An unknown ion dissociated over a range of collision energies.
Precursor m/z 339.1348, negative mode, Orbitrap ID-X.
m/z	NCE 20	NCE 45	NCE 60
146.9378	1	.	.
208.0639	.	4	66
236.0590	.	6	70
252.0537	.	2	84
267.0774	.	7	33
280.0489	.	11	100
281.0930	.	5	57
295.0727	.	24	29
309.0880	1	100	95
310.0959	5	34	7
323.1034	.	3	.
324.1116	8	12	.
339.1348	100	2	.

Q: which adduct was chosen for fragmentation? [M-H]-. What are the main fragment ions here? 324.1116 C18H16N2O4-; 310.0959 C17H14N2O4-; 309.0880 C17H13N2O4-; 295.0727 C16H11N2O4-; 281.0930 C16H13N2O3-; 267.0774 C15H11N2O3-. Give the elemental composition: C19H20N2O4. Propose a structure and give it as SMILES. CCOc1ccc(-c2[nH]ncc2-c2ccc(OC)c(OC)c2)c(O)c1.
